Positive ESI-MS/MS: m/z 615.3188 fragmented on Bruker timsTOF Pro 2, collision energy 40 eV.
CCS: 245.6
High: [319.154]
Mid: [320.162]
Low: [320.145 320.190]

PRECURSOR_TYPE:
[2M+Na]+
What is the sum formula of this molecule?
C17H20N4O
What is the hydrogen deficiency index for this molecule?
10
